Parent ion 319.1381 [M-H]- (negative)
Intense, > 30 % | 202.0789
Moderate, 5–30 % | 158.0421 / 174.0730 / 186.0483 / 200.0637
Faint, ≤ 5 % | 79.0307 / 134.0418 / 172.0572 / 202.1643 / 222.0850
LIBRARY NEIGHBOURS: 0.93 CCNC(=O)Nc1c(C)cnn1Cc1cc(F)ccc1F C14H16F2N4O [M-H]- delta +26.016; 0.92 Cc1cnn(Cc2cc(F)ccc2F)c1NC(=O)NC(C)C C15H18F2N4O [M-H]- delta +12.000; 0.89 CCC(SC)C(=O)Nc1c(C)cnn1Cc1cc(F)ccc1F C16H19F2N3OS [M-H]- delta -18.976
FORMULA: C16H18F2N4O
FRAGMENTS: 202.0789 C11H9FN3-
SMILES: c1(NC(=O)NCC2CC2)c(C)cnn1Cc1cc(F)ccc1F
NAME: 3-(cyclopropylmethyl)-1-{1-[(2,5-difluorophenyl)methyl]-4-methyl-1H-pyrazol-5-yl}urea
INSTRUMENT: Bruker timsTOF Pro 2
COLLISION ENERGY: 20/40/60 eV combined
CCS: 175.1
